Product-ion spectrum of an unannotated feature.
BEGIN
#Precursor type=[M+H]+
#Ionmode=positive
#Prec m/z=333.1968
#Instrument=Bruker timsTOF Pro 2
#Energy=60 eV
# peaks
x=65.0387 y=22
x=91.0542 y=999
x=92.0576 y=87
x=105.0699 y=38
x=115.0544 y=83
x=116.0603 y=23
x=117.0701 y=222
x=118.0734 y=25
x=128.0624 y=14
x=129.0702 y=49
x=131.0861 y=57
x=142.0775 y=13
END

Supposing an [M+H]+ ion, M works out to 333.1968 - 1.0073 = 332.1895 Da.
Taking C22H24N2O from the 26 candidates at 10 ppm (+2.0 ppm error, RDBE 12).
MS2 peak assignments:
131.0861 C10H11+, loss of C12H14N2O
129.0702 C10H9+, loss of C12H16N2O
117.0701 C9H9+, loss of C13H16N2O
115.0544 C9H7+, loss of C13H18N2O
105.0699 C8H9+, loss of C14H16N2O
91.0542 C7H7+, loss of C15H18N2O; benzyl/tropylium
Annotation: O=C(NCC#Cc1ccccc1)N1CCC(Cc2ccccc2)CC1, C22H24N2O
